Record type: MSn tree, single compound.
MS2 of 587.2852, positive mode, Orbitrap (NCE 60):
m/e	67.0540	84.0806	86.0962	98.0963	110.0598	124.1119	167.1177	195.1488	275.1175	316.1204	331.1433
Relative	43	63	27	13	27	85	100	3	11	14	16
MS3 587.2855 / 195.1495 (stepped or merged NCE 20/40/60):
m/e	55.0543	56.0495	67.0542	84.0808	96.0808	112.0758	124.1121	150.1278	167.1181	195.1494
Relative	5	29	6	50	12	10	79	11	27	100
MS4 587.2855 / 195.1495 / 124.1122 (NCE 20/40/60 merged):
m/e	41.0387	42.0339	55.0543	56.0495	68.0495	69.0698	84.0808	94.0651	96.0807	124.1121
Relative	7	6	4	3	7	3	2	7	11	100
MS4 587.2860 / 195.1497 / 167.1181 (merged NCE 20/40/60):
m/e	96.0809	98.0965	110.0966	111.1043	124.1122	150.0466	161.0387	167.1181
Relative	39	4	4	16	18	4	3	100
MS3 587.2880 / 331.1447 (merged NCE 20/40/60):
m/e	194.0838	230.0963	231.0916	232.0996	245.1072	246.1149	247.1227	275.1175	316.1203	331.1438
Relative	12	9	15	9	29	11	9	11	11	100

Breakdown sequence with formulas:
C33H39N4O6+, minus C22H20N2O5 gives C11H19N2O+, minus C3H5NO gives C8H14N+
C33H39N4O6+, minus C22H20N2O5 gives C11H19N2O+, minus C2H4 gives C9H15N2O+
C33H39N4O6+, minus C12H20N2O4 gives C21H19N2O2+
Which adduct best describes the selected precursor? [M+H]+
State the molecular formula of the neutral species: C33H38N4O6
Likely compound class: Alkaloids and derivatives / Camptothecins
Natural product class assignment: Alkaloids > Tryptophan alkaloids > Pyrroloquinoline alkaloids
Chemical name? irinotecan
Structure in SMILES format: CCc1c2c(nc3ccc(OC(=O)N4CCC(N5CCCCC5)CC4)cc13)-c1cc3c(c(=O)n1C2)COC(=O)C3(O)CC
Reported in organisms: Taiwanofungus camphoratus, Glycyrrhiza glabra
